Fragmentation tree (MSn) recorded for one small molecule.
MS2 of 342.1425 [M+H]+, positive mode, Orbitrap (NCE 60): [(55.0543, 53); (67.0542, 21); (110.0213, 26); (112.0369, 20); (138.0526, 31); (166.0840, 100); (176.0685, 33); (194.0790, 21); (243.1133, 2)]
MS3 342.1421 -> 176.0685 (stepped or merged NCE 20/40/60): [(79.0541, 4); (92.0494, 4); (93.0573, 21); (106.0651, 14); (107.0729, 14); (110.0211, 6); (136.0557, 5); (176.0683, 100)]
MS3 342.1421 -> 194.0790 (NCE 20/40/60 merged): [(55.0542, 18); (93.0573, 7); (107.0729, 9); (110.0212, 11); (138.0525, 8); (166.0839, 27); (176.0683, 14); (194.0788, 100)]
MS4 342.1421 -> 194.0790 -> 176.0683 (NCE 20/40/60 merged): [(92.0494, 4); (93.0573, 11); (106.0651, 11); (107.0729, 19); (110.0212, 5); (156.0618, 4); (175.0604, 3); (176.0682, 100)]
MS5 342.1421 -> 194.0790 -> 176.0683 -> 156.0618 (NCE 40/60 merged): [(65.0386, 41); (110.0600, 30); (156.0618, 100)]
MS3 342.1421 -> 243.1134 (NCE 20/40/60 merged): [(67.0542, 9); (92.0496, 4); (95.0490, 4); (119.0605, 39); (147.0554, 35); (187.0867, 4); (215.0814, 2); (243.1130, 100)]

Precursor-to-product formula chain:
C16H19F3N3O2+ -(C8H10N2O2)-> C8H9F3N+
C16H19F3N3O2+ -(C8H8N2O)-> C8H11F3NO+ -(H2O)-> C8H9F3N+ -(FH)-> C8H8F2N+
C16H19F3N3O2+ -(C2H4F3N)-> C14H15N2O2+
1. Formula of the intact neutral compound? C16H18F3N3O2
2. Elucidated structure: O=C1CN(C(=O)C2CCN(CC(F)(F)F)CC2)c2ccccc2N1
